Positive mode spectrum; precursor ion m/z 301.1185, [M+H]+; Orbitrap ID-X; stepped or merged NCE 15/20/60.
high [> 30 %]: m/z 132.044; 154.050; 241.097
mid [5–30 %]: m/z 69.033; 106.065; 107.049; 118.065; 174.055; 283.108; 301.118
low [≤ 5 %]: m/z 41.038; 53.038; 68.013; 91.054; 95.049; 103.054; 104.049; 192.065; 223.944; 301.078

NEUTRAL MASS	300.1110
FORMULA	C16H16N2O4
GROUPS	carboxylic acid; amide; benzene ring
SMILES	O=C(O)CCc1ccc(NC(=O)c2cc(C3CC3)on2)cc1
